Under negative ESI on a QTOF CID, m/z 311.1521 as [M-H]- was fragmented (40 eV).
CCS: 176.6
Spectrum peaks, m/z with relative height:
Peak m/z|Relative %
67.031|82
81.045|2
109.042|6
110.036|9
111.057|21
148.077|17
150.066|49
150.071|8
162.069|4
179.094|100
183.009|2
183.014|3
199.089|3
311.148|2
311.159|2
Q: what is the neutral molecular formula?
C17H20N4O2
Q: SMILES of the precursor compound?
C1CC(NC(=O)c2cc[nH]n2)CN1C(=O)CCc1ccccc1
